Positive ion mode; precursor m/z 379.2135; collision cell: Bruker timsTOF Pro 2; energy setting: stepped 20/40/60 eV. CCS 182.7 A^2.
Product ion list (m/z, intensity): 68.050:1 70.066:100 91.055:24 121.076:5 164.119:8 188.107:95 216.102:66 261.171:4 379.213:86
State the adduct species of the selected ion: [M+H]+. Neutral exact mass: 378.2056. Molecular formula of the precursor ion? C22H27N4O2+. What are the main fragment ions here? 216.102 C13H14NO2+, 188.107 C12H14NO+, 70.066 C4H8N+. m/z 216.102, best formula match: C13H14NO2+. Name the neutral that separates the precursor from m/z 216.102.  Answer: C9H13N3. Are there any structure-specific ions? 91.055 = benzyl/tropylium; 70.066 = pyrrolinium (proline/pyrrolidine immonium). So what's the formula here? C22H26N4O2. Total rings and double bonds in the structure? 12. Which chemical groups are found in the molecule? amide; aniline nitrogen; benzene ring; pyridine; piperazine; pyrrolidine. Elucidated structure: O=C(C1CCCN1C(=O)Cc1ccccc1)N1CCN(c2ccccn2)CC1.
